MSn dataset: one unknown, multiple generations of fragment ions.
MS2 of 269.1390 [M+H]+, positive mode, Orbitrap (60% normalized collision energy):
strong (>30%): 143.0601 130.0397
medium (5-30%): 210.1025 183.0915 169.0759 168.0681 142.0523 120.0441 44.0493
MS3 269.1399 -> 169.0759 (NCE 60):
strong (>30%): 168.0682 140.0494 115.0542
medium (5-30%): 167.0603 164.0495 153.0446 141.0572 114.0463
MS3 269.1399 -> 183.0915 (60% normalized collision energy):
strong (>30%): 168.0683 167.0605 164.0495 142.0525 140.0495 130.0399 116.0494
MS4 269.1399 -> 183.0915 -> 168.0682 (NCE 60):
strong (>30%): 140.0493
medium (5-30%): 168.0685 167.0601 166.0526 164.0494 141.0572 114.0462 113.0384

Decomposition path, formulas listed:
C15H17N4O+ -(C3H6N2O)-> C12H11N2+ -(CH3)-> C11H8N2+
Predicted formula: C15H16N4O
Report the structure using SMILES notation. Cc1c(C(C)NC(C)=O)cnn1-c1ccc(C#N)cc1
